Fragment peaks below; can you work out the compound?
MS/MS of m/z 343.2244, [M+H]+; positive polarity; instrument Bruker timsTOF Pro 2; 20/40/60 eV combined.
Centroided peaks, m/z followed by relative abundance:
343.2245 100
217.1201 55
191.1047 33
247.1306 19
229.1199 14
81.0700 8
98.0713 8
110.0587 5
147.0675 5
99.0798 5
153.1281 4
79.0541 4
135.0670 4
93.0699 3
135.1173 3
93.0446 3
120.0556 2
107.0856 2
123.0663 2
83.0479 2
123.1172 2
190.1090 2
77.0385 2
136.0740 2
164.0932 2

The [M+H]+ assignment implies a neutral mass of 343.2244 - 1.0073 = 342.2171 Da.
Formula: C18H26N6O, +0.9 ppm, RDBE 9 (one of 27 candidates at 10 ppm).
Fragment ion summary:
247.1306 C11H15N6O+, loss of C7H12
229.1199 C11H13N6+, loss of C7H14O
217.1201 C10H13N6+, loss of C8H14O
191.1047 C8H11N6+, loss of C10H16O
153.1281 C10H17O+, loss of C8H10N6
110.0587 C6H8NO+, loss of C12H19N5
99.0798 C6H11O+, loss of C12H16N6
98.0713 C4H8N3+, loss of C14H19N3O
81.0700 C6H9+, loss of C12H18N6O
The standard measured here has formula C18H26N6O and structure Cc1cc(N)n(-c2cc(NC3CCOC4(CCCCC4)C3)ncn2)n1.
